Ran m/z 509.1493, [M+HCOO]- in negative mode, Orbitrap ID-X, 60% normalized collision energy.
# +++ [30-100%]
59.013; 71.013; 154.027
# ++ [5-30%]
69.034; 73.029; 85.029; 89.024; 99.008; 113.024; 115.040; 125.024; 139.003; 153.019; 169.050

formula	C19H28O13
smiles	COc1cc(OC2OC(COC3OCC(O)(CO)C3O)C(O)C(O)C2O)cc(OC)c1O
